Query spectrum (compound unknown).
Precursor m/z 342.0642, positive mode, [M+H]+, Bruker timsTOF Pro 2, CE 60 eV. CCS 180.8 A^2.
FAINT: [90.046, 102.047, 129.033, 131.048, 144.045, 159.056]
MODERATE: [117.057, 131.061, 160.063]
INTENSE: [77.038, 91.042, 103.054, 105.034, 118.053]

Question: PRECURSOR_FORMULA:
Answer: C17H13ClN3O3+
Question: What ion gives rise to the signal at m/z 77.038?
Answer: C6H5+
Question: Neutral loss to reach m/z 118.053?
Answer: C10H7ClNO3
Question: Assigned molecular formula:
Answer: C17H12ClN3O3
Question: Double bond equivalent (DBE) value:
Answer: 13
Question: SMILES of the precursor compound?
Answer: COc1cc(C#N)cc(Cl)c1OCc1nnc(-c2ccccc2)o1
